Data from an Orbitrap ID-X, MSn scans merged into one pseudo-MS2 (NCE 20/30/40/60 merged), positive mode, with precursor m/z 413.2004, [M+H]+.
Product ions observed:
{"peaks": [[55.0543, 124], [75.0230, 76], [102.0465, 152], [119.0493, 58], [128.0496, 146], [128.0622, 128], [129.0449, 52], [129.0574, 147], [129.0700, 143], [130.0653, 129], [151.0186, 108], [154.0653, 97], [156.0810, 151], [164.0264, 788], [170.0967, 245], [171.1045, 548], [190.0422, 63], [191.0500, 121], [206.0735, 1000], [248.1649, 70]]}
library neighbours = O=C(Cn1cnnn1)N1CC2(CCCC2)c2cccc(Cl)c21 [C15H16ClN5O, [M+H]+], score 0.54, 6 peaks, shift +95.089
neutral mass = 412.1918
candidate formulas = C13H30FN8O2PS (-0.7 ppm), C20H22F2N8 (-1.0 ppm), C19H26F2N4O4 (+2.2 ppm), C24H29ClN2O2 (+3.3 ppm), C13H27F2N8O3P (+4.7 ppm); 55 CHNOPSFCl formulas within 5 ppm
formula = C24H29ClN2O2
precursor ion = C24H30ClN2O2+
fragments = 206.0735 C12H13ClN+; 171.1045 C12H13N+; 170.0967 C12H12N+; 164.0264 C9H7ClN+; 102.0465 C8H6+
diagnostic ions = 130.0653 = indolylmethyl (quinolinium)
smiles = O(CC1CC1)c1ccccc1OCCNC(C)(C)Cc1c[nH]c2ccc(Cl)cc12
